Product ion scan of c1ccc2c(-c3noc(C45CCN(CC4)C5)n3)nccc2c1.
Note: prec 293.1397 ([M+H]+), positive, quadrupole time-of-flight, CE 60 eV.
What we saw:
# m/z | интенсивность | отнесение
67.0543 | 28 | C5H7+
75.0233 | 32 | 
77.0390 | 82 | C6H5+
80.0499 | 81 | C5H6N+
81.0574 | 47 | C5H7N+
94.0654 | 78 | C6H8N+
96.0813 | 216 | C6H10N+
101.0389 | 175 | 
128.0499 | 999 | C9H6N+
145.0756 | 28 | 
155.0604 | 116 | 
193.0765 | 34 | 
Collision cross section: 181.1
